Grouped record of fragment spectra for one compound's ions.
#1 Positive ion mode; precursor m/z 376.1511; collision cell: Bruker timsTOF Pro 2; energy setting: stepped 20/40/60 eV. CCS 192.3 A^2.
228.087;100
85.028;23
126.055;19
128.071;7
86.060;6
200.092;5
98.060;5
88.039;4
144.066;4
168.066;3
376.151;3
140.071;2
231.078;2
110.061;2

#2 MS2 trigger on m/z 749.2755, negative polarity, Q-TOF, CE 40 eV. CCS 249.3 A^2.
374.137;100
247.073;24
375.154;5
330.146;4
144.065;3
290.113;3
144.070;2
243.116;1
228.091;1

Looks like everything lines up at 375.1438 from 376.1511 as [M+H]+, 375.1414 from 749.2755 as [2M-H]- neutral.
Composition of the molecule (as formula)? C18H21N3O6. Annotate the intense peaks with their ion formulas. from the [2M-H]- precursor, 374.137 C18H20N3O6-, 330.146 C17H20N3O4-, 144.065 C6H10NO3-. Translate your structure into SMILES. COc1ccc(-c2noc(CCC(=O)N3CCOC(CC(=O)O)C3)n2)cc1.
